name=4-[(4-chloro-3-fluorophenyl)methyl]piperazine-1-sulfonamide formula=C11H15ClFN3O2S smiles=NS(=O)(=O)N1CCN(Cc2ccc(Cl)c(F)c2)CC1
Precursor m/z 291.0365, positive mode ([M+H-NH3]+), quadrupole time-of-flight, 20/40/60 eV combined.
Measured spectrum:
High (30-100%) at m/z 143.0058.
Mid (5-30%) at m/z 107.0297; 116.9909; 108.0371; 107.0267.
Low (0-5%) at m/z 291.0334; 88.0303.
Ion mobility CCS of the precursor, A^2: 156.6
